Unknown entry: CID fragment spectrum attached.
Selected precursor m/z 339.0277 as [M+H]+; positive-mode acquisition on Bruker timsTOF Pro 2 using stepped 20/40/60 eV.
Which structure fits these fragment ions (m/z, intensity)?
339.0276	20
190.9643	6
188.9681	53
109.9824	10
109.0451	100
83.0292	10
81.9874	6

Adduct [M+H]+ -> M = 339.0277 - 1.0073 = 338.0204 Da
formula_candidates=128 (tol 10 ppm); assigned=C14H11FN2O3S2; error=+2.7 ppm; rdbe=10
Taking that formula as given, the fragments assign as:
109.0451 C7H6F+, loss of C7H6N2O3S2; fluorobenzyl
81.9874 C4H2S+, loss of C10H10FN2O3S
Which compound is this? 3-[(2-fluorophenyl)methyl]-5-(5-methanesulfonylthiophen-3-yl)-1,2,4-oxadiazole, C14H11FN2O3S2, SMILES CS(=O)(=O)c1cc(-c2nc(Cc3ccccc3F)no2)cs1.
